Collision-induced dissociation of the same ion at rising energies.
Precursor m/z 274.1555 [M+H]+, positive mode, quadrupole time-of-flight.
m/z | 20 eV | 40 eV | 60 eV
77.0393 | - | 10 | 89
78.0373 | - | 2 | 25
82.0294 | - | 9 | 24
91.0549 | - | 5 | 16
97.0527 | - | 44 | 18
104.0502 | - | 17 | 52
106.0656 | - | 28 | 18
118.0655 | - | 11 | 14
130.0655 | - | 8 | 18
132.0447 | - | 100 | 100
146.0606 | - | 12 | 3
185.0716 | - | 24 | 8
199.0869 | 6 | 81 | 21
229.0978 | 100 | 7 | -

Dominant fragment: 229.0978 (C13H13N2O2+) at low energy, 132.0447 (C8H6NO+) at high energy.
{"fragments": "229.0978 C13H13N2O2+; 199.0869 C12H11N2O+; 185.0716 C11H9N2O+; 146.0606 C9H8NO+; 132.0447 C8H6NO+; 130.0655 C9H8N+; 118.0655 C8H8N+; 106.0656 C7H8N+", "formula": "C15H19N3O2", "smiles": "CCNCc1cccc(NC(=O)Cc2cc(C)on2)c1"}
